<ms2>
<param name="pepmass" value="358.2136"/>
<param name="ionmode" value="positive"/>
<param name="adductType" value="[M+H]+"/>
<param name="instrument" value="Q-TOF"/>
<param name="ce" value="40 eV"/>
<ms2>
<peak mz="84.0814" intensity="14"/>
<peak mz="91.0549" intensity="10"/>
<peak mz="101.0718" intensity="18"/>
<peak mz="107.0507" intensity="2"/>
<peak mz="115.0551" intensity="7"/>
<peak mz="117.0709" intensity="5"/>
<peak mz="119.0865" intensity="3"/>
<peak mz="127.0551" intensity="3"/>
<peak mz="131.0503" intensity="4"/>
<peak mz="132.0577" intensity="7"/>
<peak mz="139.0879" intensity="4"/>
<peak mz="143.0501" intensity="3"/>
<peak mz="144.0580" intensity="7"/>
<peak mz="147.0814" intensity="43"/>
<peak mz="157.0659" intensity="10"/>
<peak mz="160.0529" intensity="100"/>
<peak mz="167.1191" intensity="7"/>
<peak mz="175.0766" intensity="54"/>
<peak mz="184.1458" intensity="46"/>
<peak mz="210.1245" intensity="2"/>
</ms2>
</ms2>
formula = C20H27N3O3
smiles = COc1ccccc1C1CC1C(=O)N1CCC(N2CCCNC2=O)CC1
name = 1-{1-[(1R,2R)-2-(2-methoxyphenyl)cyclopropanecarbonyl]piperidin-4-yl}-1,3-diazinan-2-one
